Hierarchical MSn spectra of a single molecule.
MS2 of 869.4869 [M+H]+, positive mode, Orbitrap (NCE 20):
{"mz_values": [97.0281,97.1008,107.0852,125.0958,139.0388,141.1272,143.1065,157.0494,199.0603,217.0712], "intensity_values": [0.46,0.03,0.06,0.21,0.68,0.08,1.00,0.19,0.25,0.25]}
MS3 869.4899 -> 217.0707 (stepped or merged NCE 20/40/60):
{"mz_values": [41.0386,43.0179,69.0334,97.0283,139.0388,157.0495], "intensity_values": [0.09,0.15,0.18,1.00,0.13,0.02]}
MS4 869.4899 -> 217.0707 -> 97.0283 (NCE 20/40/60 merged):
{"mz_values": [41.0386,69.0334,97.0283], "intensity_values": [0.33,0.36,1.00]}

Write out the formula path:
C45H73O16+ -(C36H60O10)-> C9H13O6+ -(C4H8O4)-> C5H5O2+
{"formula": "C45H72O16", "class": "Steroidal glycosides", "smiles": "CC(=O)OC1COC(OC2CCC34CC35CCC3(C)C(C6(C)CCC(C(C)(C)O)O6)C(O)CC3(C)C5CC(OC3OC(CO)C(O)C(O)C3O)C4C2(C)C)C(OC(C)=O)C1O", "name": "Isoastragaloside I"}
